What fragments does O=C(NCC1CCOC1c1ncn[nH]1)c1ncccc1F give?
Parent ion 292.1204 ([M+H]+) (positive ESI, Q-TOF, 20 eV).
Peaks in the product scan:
96.0249 0.02 <C5H3FN+>
122.0719 0.10
124.0199 0.08 <C6H3FNO+>
134.0720 0.05
140.0824 0.51 <C6H10N3O+>
141.0465 0.04 <C6H6FN2O+>
152.0826 0.46
153.0466 0.49 <C7H6FN2O+>
262.1110 0.03 <C12H13FN5O+>
274.1112 0.06 <C13H13FN5O+>
292.1210 1.00 <C13H15FN5O2+>
